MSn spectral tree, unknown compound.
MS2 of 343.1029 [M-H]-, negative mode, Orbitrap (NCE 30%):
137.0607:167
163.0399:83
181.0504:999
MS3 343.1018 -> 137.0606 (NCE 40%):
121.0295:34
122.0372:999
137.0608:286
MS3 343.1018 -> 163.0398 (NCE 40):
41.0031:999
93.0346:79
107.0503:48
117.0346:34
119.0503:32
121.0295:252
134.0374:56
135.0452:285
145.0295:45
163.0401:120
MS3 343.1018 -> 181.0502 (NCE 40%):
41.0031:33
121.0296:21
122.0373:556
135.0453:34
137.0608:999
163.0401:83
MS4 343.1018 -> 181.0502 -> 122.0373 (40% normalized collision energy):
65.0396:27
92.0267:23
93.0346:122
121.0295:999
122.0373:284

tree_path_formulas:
C15H19O9- -(C7H10O7)-> C8H9O2-
C15H19O9- -(C6H12O6)-> C9H7O3-
C15H19O9- -(C6H10O5)-> C9H9O4- -(C2H3O2)-> C7H6O2-
1. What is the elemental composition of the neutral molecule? C15H20O9
2. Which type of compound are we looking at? Organooxygen compounds / Carbohydrates and carbohydrate conjugates
3. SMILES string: O=C(O)CCc1cccc(O)c1OC1OC(CO)C(O)C(O)C1O
